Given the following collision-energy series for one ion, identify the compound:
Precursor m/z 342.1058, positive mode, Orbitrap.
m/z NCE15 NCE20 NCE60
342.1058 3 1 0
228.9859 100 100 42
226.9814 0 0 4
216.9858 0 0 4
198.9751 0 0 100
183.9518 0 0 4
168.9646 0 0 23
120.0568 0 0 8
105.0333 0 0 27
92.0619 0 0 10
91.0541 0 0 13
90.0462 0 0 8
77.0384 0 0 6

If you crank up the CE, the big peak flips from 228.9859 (C9H10BrO2+) to 198.9751 (C8H8BrO+).
Adduct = [M+H]+
Fragments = 228.9859 C9H10BrO2+; 198.9751 C8H8BrO+; 168.9646 C7H6Br+; 105.0333 C7H5O+; 92.0619 C7H8+; 91.0541 C7H7+
Formula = C16H24BrNO2
Smiles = COc1cc(OC)c(CNC2CCCCCC2)cc1Br
Name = N-(5-bromo-2,4-dimethoxybenzyl)cycloheptanamine
